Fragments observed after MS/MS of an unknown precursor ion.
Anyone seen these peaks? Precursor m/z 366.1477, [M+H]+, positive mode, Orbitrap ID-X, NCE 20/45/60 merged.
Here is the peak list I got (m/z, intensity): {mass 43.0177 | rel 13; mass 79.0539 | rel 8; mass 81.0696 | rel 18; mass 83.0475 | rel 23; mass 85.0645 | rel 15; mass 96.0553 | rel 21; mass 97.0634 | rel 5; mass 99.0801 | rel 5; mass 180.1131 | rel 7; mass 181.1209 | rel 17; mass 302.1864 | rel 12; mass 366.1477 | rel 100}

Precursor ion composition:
C17H24N3O4S+
Chemical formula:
C17H23N3O4S
SMILES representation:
O=S(=O)(CCOc1ccccc1)Nc1cnn(CC2CCCCO2)c1
